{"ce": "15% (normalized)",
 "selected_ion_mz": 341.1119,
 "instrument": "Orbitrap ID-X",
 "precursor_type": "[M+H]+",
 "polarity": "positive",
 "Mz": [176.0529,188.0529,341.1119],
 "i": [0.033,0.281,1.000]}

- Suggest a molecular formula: C19H17FN2OS
- Annotation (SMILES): Cc1csc(-c2ccc(CNC(=O)Cc3cccc(F)c3)cc2)n1
- Any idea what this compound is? 2-(3-FLUOROPHENYL)-N-{[4-(4-METHYL-1,3-THIAZOL-2-YL)PHENYL]METHYL}ACETAMIDE
